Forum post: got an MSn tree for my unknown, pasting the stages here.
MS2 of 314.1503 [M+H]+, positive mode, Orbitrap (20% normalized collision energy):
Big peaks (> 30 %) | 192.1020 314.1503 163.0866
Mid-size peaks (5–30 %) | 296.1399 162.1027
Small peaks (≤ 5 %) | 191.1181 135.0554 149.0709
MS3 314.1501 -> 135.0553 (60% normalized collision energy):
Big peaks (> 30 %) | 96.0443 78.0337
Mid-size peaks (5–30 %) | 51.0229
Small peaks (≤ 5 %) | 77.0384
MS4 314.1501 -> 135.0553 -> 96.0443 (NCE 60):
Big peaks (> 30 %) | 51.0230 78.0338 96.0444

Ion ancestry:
C17H20N3O3+ -(C10H13NO2)-> C7H7N2O+ -(C2HN)-> C5H6NO+
Q: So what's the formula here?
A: C17H19N3O3
Q: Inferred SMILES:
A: O=C(COc1ccccc1)NCCCNC(=O)c1ccccn1
